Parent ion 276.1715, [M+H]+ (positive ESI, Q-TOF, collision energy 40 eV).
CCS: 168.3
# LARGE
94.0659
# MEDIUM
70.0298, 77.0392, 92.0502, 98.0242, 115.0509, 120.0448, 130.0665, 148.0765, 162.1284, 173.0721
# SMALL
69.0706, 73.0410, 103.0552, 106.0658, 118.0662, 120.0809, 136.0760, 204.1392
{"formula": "C15H21N3O2", "smiles": "NC(=O)NCCC(=O)N(CC1CCC1)c1ccccc1"}
